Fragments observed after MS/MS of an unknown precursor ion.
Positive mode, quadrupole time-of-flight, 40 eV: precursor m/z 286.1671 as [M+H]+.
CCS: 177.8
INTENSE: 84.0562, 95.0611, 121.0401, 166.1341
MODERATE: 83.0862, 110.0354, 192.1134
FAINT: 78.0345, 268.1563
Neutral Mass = 285.1590
Precursor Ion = C15H20N5O+
Fragments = 192.1134 C10H14N3O+, 166.1341 C9H16N3+, 121.0401 C6H5N2O+, 95.0611 C5H7N2+, 84.0562 C3H6N3+
Formula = C15H19N5O
Rdbe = 9
Groups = urea, pyridine, pyrazole
Smiles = O=C(Nc1cccnc1)Nc1cc(C2CCCCC2)[nH]n1
